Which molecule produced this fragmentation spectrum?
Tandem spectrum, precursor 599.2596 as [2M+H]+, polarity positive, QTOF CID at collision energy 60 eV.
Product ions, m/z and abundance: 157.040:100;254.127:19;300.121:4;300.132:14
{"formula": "C16H17N3O3", "smiles": "CC1CCC(C(=O)O)CN1C(=O)c1ccc2nccnc2c1", "name": "6-methyl-1-(quinoxaline-6-carbonyl)piperidine-3-carboxylic acid"}
